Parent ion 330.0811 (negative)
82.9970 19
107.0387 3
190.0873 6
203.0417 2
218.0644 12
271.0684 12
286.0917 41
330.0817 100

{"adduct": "[M-H]-", "formula": "C17H17NO4S", "neutral_losses": "CO2 (carbon dioxide) to 286.0917", "smiles": "COc1ccc(N(Cc2cccs2)C(=O)C2CC2C(=O)O)cc1", "instrument": "Bruker timsTOF Pro 2", "collision_energy": "20 eV", "ccs": "181.1"}
